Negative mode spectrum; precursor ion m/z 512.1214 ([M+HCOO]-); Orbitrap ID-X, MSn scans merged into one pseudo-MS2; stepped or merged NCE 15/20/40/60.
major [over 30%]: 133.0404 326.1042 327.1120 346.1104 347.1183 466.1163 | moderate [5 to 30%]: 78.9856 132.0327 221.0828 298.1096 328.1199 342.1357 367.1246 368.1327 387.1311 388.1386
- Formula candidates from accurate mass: C20H20F3N5O3S (-1.5 ppm), C17H26F5NO4S2 (+1.8 ppm), C23H22N3O6P (-3.1 ppm); 154 CHNOPSFCl formulas within 5 ppm
- Which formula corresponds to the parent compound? C20H20F3N5O3S
- Write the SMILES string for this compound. CN(c1cccc(CNc2nc(Nc3ccc(O)cc3)ncc2C(F)(F)F)c1)S(C)(=O)=O
